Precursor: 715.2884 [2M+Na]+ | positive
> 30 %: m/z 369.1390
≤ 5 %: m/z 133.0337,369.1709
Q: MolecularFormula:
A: C19H20F2N2O2
Q: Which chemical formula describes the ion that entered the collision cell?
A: C38H40F4N4NaO4+
Q: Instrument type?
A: Bruker timsTOF Pro 2
Q: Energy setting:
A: 60 eV
Q: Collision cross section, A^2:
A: 259.4
